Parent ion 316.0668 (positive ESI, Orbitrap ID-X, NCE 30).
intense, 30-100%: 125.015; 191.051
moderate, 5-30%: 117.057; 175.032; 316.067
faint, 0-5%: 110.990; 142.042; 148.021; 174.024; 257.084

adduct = [M+H]+
formula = C16H14ClN3S
fragments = 191.051 C9H9N3S+; 175.032 C9H7N2S+; 125.015 C7H6Cl+
smiles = Nn1cc(-c2ccccc2)nc1SCc1ccccc1Cl
